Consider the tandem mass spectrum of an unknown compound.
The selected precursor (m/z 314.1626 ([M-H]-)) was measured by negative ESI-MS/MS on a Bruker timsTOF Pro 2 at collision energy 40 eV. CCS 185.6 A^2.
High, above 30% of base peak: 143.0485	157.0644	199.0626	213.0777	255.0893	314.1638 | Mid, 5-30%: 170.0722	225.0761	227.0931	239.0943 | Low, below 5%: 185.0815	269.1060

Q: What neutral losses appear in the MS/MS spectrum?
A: C4H9NO (morpholine) to 227.0931
Q: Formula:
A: C16H21N5O2
Q: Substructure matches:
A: amide, tertiary amine, benzene ring, morpholine
Q: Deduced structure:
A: [nH]1ncnc1-c1ccc(C(=O)N2CCOC(CN(C)C)C2)cc1
